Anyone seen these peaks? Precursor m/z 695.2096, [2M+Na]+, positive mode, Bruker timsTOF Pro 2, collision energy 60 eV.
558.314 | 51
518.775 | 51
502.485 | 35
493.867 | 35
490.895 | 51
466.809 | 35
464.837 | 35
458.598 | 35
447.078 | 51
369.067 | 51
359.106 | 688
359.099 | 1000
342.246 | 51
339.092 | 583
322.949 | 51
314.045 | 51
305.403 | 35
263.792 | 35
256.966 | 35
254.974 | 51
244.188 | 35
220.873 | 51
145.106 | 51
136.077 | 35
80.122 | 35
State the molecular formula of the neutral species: C17H18F2N2OS. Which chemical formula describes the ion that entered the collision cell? C34H36F4N4NaO2S2+. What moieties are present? amide, benzene ring, thiazole. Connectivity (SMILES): O=C(NC(c1ccccc1)c1nccs1)C1CCC(F)(F)CC1.
